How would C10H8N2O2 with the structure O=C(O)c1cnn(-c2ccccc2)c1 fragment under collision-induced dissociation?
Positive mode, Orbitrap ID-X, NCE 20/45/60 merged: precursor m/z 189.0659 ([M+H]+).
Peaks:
[51.023,6] | [77.038,8] | [91.054,21] | [95.049,34] | [104.049,11] | [105.044,8] | [116.049,7] | [118.065,18] | [144.044,9] | [145.076,22] | [171.055,6] | [189.066,100]
